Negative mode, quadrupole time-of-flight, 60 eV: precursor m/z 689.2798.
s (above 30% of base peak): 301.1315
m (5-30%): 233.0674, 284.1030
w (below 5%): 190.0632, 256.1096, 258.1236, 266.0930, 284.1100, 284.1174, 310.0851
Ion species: [2M-H]-
How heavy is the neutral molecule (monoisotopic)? 345.1437
Anyone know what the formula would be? C16H19N5O4
Assigned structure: NC(=O)C(NC(=O)c1ccc2c(c1)[nH]c(=O)n2C1CCCC1)C(N)=O
Identified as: 2-[(1-cyclopentyl-2-oxo-2,3-dihydro-1H-1,3-benzodiazol-5-yl)formamido]propanediamide
